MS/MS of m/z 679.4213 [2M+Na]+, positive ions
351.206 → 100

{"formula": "C20H28N2O2", "instrument": "Bruker timsTOF Pro 2", "collision_energy": "60 eV", "ccs": "263.9"}
